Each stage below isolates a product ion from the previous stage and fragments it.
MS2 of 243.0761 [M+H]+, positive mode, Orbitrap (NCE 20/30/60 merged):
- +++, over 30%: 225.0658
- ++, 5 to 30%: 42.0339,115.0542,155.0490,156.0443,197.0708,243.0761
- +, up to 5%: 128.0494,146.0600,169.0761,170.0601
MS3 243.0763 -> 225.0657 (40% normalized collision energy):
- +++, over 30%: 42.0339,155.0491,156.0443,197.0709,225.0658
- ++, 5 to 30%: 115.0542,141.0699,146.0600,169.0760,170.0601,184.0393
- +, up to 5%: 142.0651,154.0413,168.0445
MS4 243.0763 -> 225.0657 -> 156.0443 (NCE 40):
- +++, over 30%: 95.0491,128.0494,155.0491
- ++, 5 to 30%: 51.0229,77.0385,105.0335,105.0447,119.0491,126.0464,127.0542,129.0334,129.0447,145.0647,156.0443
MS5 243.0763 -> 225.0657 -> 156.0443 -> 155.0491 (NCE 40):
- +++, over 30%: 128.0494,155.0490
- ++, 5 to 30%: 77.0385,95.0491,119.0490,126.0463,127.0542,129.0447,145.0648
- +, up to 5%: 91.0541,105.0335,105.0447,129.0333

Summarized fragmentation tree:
C13H11N2O3+ -(H2O)-> C13H9N2O2+
Q: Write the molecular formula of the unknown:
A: C13H10N2O3
Q: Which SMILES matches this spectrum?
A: Cn1cc(C(=O)O)c(-c2coc3ccccc23)n1
